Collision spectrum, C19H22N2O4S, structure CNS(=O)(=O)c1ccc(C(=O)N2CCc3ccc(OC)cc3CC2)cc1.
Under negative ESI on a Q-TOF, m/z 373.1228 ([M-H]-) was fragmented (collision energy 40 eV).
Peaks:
idx,Ion m/z,RelativeIntensity
1,106.066,0.32
2,132.057,0.04
3,149.072,0.11
4,161.076,0.18
5,188.072,0.05
6,265.112,0.04
7,266.119,0.10
8,282.113,0.06
9,293.130,0.06
10,309.162,1.00
11,330.081,0.07
12,373.122,0.07
CCS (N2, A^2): 199.8
